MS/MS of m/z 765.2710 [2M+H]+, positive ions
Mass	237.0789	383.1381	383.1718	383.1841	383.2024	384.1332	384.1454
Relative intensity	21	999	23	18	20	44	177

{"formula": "C19H19ClN6O", "fragments": "383.1381 C19H20ClN6O+", "rdbe": "13", "groups": "amide, secondary amine, benzene ring, pyrrolidine, aryl chloride", "smiles": "O=C(NCc1nnnn1-c1ccccc1)C1CNCC1c1ccc(Cl)cc1", "name": "(3S,4R)-4-(4-chlorophenyl)-N-[(1-phenyl-1H-1,2,3,4-tetrazol-5-yl)methyl]pyrrolidine-3-carboxamide", "instrument": "Bruker timsTOF Pro 2", "collision_energy": "20 eV", "ccs": "280.6"}
